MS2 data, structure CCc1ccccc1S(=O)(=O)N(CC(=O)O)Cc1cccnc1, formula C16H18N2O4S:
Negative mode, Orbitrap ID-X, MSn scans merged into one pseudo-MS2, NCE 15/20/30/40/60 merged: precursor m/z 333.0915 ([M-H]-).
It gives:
strong (>30%): 63.9623 169.0326
medium (5-30%): 275.0861 333.0913
weak (<5%): 105.0711 121.0660
